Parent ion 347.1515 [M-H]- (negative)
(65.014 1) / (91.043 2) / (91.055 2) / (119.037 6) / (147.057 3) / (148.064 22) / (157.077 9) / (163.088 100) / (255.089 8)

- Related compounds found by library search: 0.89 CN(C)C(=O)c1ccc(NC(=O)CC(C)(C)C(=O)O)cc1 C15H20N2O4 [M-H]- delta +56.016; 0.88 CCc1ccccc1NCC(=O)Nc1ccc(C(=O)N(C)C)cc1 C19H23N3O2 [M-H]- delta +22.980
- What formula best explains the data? C20H20N4O2
- What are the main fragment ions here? 255.089 C13H11N4O2-, 163.088 C9H11N2O-, 157.077 C10H9N2-, 148.064 C8H8N2O-
- Which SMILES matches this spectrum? C(=O)(c1ccc(NC(=O)c2cnn(Cc3ccccc3)c2)cc1)N(C)C
- Which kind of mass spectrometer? Bruker timsTOF Pro 2
- Collision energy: 40 eV
- CCS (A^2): 200.9
